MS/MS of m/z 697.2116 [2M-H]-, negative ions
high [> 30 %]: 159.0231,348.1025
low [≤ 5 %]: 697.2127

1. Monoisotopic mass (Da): 349.1096
2. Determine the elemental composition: C16H19N3O4S
3. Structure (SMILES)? C1Cc2c(C)cccc2C(C(=O)O)N1S(=O)(=O)c1cnn(C)c1C
4. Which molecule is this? 2-[(1,5-dimethyl-1H-pyrazol-4-yl)sulfonyl]-5-methyl-1,2,3,4-tetrahydroisoquinoline-1-carboxylic acid
5. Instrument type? Bruker timsTOF Pro 2
6. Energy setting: 20 eV
7. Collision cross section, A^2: 248.5
